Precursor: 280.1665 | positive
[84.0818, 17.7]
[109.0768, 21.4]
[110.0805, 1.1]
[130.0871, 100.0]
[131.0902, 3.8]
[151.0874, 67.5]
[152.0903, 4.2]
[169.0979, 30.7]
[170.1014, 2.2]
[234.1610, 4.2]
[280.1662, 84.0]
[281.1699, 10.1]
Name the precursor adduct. [M+H]+. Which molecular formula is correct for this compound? C14H21N3O3. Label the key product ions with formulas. 151.0874 C8H11N2O+, 130.0871 C6H12NO2+, 109.0768 C6H9N2+. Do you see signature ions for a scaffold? 84.0818 = tetrahydropyridinium (piperidine type). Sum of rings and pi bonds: 6. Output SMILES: Cc1nn(C)cc1CCC(=O)N1CCCCC1C(=O)O. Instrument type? Bruker timsTOF Pro 2. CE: 20 eV. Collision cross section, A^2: 162.4.
